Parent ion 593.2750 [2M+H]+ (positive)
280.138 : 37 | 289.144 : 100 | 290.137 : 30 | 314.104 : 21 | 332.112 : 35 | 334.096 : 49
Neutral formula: C15H18F2N2O2. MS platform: Bruker timsTOF Pro 2. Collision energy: 40 eV. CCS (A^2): 227.3.
